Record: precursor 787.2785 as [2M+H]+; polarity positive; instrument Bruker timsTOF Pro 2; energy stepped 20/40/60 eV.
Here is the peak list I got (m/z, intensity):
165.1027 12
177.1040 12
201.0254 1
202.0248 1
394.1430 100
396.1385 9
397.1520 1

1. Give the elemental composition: C18H23N3O5S
2. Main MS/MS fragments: 394.1430 C18H24N3O5S+; 165.1027 C9H13N2O+
3. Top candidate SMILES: COc1ccc(S(=O)(=O)NCc2ccc(N3CCOCC3)nc2)cc1OC
